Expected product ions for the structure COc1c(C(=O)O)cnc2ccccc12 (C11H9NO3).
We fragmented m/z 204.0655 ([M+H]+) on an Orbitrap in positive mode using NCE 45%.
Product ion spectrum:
89.0382:5 116.0491:73 128.0492:34 144.0441:62 145.0520:8 172.0393:52 190.0498:100 204.0656:7
